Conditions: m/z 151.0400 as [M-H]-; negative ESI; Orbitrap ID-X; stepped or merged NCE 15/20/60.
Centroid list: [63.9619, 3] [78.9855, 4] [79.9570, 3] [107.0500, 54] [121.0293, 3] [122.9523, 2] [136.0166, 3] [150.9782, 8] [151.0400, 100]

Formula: C8H8O3
Fragments: 107.0500 C7H7O-
Rdbe: 5
Class: Benzenoids > Benzene and substituted derivatives
Np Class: Shikimates and Phenylpropanoids / Phenylpropanoids (C6-C3)
Groups: carboxylic acid, alcohol, benzene ring
Smiles: O=C(O)C(O)c1ccccc1
Name: mandelic acid
